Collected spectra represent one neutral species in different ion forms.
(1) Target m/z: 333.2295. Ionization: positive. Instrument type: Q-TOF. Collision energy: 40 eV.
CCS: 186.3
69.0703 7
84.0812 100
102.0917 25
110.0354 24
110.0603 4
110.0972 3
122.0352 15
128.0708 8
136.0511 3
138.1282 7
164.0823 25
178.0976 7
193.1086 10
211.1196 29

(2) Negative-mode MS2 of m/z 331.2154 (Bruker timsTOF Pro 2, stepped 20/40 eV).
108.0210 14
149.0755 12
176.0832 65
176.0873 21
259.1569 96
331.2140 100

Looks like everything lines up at 332.2222 from 333.2295 as [M+H]+, 332.2227 from 331.2154 as [M-H]- neutral.
Q: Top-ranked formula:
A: C18H28N4O2
Q: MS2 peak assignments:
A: from the [M+H]+ precursor, 211.1196 C9H15N4O2+; 164.0823 C8H10N3O+; 110.0354 C4H4N3O+; 102.0917 C5H12NO+; 84.0812 C5H10N+
Q: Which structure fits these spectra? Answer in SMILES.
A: CC(C1CC1)n1cc(NC(=O)N2CCCC(OCC3CC3)C2)cn1
